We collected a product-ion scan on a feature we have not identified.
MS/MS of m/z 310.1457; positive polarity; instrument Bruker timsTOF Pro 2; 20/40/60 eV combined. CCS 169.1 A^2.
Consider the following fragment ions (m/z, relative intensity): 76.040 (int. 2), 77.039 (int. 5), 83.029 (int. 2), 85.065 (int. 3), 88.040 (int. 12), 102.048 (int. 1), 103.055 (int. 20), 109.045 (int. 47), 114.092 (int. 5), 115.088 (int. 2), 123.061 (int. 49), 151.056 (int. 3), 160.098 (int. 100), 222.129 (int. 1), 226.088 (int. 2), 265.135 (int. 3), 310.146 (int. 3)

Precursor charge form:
[M+H]+
What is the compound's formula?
C16H20FNO4
Structure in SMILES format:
O=C(O)CN(C(=O)CCc1ccc(F)cc1)C1CCOCC1
